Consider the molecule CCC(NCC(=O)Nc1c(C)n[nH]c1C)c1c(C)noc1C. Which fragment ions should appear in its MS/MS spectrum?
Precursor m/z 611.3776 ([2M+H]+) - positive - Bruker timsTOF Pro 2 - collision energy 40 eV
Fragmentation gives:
short (≤ 5 %): 124.0888 [C6H10N3+]. medium (5–30 %): 112.0890. tall (> 30 %): 138.0924 [C8H12NO+] 169.1090 [C7H13N4O+].
